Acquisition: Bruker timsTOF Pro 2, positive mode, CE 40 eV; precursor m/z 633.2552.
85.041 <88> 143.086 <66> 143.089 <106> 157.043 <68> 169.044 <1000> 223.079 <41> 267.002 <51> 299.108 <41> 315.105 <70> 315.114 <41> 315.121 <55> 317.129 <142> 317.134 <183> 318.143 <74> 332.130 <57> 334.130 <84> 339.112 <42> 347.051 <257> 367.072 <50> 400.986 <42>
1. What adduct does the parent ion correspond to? [2M+H]+
2. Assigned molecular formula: C17H20N2O2S
3. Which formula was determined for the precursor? C34H41N4O4S2+
4. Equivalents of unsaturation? 9
5. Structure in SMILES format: O=C(NCc1ccsc1)NCC1CCOC1c1ccccc1
